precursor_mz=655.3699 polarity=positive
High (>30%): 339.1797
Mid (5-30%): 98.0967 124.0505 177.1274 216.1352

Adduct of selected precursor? [2M+Na]+. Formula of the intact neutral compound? C17H24N4O2. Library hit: 2-(5-ethylfuran-2-yl)-4-methyl-N-(1-methyl-1H-pyrazol-4-yl)piperidine-1-carboxamide. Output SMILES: CCc1ccc(C2CC(C)CCN2C(=O)Nc2cnn(C)c2)o1. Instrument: Bruker timsTOF Pro 2. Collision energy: 60 eV. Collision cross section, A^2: 261.1.
